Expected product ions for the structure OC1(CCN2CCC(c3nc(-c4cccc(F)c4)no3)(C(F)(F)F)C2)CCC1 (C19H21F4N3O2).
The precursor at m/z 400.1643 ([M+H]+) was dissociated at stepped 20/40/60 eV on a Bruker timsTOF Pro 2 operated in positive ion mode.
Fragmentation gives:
95.0295(0.11) "C6H4F+"
149.0515(1.00) "C8H6FN2+"
163.0308(0.02) "C8H4FN2O+"
314.0917(0.61) "C14H12F4N3O+"
382.1541(0.06) "C19H20F4N3O+"
400.1649(0.56) "C19H22F4N3O2+"
